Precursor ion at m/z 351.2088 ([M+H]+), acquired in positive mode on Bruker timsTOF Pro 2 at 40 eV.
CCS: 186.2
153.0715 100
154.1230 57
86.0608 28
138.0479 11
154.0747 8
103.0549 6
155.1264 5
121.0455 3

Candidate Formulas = C12H27FN8OS (+0.8 ppm), C19H27FN2O3 (+2.7 ppm), C27H26 (-5.5 ppm); 34 CHNOPSFCl formulas within 10 ppm
Formula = C19H27FN2O3
Smiles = COc1ccc(C(C)NC(=O)C2COCCN2C2CCCC2)cc1F
Name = 4-cyclopentyl-N-[1-(3-fluoro-4-methoxyphenyl)ethyl]morpholine-3-carboxamide
